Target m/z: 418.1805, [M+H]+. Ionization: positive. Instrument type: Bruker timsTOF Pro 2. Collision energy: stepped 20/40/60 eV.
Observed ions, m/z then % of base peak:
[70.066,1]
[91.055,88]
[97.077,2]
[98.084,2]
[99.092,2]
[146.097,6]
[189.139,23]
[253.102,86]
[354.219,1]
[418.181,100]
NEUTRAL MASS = 417.1722
FRAGMENTS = 189.139 C12H17N2+, 91.055 C7H7+
FORMULA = C21H27N3O4S
NAME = N-(2-methoxyphenyl)-3-(4-phenylmethanesulfonylpiperazin-1-yl)propanamide
SMILES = COc1ccccc1NC(=O)CCN1CCN(S(=O)(=O)Cc2ccccc2)CC1
